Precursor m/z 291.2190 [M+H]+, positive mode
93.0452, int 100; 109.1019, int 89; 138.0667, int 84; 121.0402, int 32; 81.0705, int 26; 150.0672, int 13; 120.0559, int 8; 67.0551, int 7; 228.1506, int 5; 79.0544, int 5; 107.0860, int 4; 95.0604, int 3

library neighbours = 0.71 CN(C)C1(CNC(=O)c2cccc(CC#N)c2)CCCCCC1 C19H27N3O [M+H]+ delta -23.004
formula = C16H26N4O
fragments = 150.0672 C7H8N3O+, 138.0667 C6H8N3O+, 121.0402 C6H5N2O+, 120.0559 C6H6N3+, 109.1019 C8H13+, 93.0452 C5H5N2+, 81.0705 C6H9+, 67.0551 C5H7+
smiles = Cc1nccc(C(=O)NCC2(N(C)C)CCCCCC2)n1
instrument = Bruker timsTOF Pro 2
collision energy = 40 eV
